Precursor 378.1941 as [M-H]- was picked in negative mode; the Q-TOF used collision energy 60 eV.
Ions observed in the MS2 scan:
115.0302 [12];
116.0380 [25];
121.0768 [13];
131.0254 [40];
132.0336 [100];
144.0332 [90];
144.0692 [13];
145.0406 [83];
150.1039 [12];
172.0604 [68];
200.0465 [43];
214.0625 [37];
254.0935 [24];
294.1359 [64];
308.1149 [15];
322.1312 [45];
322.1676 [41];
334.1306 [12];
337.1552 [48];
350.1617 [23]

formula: C21H25N5O2
smiles: CCn1nccc1C1CCN(C(=O)c2ccc3c(c2)[nH]c(=O)n3C2CC2)CC1
